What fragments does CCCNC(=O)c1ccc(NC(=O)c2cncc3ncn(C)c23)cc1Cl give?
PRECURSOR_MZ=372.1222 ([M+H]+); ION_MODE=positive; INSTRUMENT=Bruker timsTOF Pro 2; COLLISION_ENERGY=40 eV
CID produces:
132.0560:19[C7H6N3+] 134.0714:3[C7H8N3+] 160.0509:100[C8H6N3O+] 312.0652:2[C15H11ClN5O+] 313.0496:11[C15H10ClN4O2+]
CCS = 190.6
